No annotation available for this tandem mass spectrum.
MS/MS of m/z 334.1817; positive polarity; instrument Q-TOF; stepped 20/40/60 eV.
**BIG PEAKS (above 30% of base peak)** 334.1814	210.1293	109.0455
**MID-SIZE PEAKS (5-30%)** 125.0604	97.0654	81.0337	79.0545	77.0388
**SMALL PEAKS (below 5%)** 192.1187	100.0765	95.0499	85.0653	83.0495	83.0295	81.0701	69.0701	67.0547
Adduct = [M+H]+
Neutral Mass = 333.1740
Precursor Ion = C19H25FNO3+
Fragments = 210.1293 C12H17FNO+; 109.0455 C7H6F+; 81.0337 C5H5O+; 79.0545 C6H7+; 77.0388 C6H5+
Formula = C19H24FNO3
Groups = amide; benzene ring; aryl fluoride
Smiles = Fc1cccc(CN(CC2CCCO2)C(=O)C2CC3CCC2O3)c1
